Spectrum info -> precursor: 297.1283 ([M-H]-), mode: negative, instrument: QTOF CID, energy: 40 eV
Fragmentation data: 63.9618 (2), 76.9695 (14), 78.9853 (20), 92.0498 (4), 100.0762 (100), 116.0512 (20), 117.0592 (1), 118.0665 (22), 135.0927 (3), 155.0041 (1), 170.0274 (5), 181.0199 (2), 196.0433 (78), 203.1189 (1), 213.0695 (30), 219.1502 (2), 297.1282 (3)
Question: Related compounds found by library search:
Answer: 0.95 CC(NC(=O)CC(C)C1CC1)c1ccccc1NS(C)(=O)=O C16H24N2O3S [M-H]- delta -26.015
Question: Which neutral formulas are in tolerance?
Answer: C14H19F5O (-0.1 ppm), C14H22N2O3S (+1.6 ppm), C8H23N6O2PS (+5.0 ppm), C16H23ClO3 (+6.7 ppm), C13H25Cl2FN2 (-7.7 ppm); 32 CHNOPSFCl formulas within 10 ppm
Question: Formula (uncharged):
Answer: C14H22N2O3S
Question: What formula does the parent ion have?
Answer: C14H21N2O3S-
Question: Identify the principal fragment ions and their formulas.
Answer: 213.0695 C9H13N2O2S-; 196.0433 C9H10NO2S-; 100.0762 C5H10NO-
Question: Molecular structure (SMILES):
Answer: CC(C)CC(=O)NC(C)c1ccccc1NS(C)(=O)=O
